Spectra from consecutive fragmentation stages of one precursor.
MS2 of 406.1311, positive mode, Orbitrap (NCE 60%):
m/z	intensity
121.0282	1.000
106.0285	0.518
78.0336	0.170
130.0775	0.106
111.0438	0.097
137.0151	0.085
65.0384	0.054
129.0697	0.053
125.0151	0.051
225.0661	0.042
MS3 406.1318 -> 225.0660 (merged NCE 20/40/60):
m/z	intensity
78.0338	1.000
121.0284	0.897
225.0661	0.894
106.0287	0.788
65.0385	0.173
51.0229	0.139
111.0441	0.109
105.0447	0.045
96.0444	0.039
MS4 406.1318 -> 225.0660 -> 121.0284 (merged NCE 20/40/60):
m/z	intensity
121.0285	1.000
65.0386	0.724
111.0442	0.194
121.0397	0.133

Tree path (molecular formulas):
C23H21ClN3O2+ -(C10H12ClN)-> C13H9N2O2+
Question: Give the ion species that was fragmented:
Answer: [M+H]+
Question: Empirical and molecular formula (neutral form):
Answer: C23H20ClN3O2
Question: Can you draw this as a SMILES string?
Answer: O=C(NCC1(c2ccc(Cl)cc2)CC1)c1ccc(NC(=O)c2ccncc2)cc1
